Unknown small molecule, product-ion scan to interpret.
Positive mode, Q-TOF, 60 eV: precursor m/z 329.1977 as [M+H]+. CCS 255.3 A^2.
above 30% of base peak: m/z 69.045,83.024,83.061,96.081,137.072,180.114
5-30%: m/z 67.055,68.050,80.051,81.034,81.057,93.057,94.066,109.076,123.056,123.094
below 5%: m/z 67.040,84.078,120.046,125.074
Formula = C18H24N4O2
Rdbe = 9
Smiles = CCc1cccc(NC(=O)CN2CCC(c3nc(C)no3)CC2)c1
